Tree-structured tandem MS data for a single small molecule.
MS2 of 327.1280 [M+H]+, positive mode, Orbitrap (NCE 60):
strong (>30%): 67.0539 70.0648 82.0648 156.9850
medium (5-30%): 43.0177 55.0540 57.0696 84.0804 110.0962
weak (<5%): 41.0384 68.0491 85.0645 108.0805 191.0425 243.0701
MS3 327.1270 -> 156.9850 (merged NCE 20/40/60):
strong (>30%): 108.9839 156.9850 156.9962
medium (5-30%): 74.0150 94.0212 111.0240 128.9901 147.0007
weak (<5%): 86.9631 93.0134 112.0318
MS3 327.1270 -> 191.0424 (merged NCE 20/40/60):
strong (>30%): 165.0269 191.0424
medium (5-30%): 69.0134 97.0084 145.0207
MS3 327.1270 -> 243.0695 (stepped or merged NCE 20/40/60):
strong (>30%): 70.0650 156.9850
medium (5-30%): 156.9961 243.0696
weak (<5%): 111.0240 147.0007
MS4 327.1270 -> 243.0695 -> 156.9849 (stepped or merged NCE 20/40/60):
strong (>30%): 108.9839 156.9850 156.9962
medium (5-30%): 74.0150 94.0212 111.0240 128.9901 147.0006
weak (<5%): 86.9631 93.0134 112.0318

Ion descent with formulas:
C16H21ClFN2O2+ -(C9H18N2O)-> C7H3ClFO+
C16H21ClFN2O2+ -(C5H8O)-> C11H13ClFN2O+ -(C4H10N2)-> C7H3ClFO+
formula: C16H20ClFN2O2
smiles: O=C(NC1CCN(C2CCOCC2)C1)c1ccc(F)cc1Cl
name: 2-Chloro-4-fluoro-N-[1-(oxan-4-yl)pyrrolidin-3-yl]benzamide
